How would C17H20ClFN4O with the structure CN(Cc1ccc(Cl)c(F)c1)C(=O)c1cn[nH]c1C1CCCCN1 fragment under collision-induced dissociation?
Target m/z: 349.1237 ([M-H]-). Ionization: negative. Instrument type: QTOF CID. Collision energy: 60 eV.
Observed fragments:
moderate [5-30%]:
122.037	108.985 [C6H2Cl-]	148.052 [C7H6N3O-]	136.056 [C8H7FN-]	92.025 [C4H2N3-]	214.043	176.084	232.992 [C11H3ClFN2O-]
intense [>30%]:
149.047 [C6H5N4O-]	120.025 [C7H3FN-]	215.050	234.001 [C11H4ClFN2O-]	128.991 [C6H3ClF-]	121.041 [C6H5N2O-]	93.010 [C4HN2O-]	210.001
CCS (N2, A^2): 186.3
